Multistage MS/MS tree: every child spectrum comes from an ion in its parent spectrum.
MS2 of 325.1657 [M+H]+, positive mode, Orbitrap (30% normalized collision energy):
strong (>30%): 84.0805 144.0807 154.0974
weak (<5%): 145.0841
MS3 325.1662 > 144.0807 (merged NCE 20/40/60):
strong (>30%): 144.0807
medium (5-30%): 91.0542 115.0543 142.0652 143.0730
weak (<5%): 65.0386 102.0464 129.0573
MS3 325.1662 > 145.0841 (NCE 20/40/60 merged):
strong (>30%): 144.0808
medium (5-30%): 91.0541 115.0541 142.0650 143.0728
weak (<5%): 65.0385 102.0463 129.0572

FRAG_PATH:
C18H21N4O2+ -(C8H11N3O2)-> C10H10N+
FORMULA: C18H20N4O2
SMILES: Cc1cccc2c(CC(=O)N3CCCCC3c3ncon3)c[nH]c12
